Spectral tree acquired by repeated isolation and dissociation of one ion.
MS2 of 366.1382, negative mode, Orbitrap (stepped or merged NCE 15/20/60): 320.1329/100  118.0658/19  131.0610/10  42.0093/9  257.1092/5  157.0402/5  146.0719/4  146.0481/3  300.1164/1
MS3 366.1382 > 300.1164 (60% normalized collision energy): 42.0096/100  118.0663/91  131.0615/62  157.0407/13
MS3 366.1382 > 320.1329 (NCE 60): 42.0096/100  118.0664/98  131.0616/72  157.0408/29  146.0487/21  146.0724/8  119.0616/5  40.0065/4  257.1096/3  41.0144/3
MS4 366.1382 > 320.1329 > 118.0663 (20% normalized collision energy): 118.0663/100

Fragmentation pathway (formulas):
C16H18F2N5O3- -(CH2O2)-> C15H16F2N5O- -(C7H8F2N4O)-> C8H8N-
- Which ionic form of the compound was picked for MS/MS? [M+HCOO]-
- Suggest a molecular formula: C15H17F2N5O
- Proposed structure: O=C(Nc1cccc(Cc2nn[nH]n2)c1)C1CCCC(F)(F)C1
